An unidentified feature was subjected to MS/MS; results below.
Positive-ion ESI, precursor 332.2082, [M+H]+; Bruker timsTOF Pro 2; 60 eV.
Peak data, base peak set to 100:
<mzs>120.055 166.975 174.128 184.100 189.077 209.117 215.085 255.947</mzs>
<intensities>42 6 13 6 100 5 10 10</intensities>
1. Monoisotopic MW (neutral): 331.2008
2. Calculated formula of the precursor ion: C17H26N5O2+
3. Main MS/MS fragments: 189.077 C9H9N4O+
4. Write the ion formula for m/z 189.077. C9H9N4O+
5. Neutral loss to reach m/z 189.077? C8H17NO
6. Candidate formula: C17H25N5O2
7. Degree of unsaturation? 8
8. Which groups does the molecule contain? urea, pyridine, pyrazole
9. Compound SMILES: Cc1nn(C)c2ncc(NC(=O)N3CCCOC(C(C)C)C3)cc12
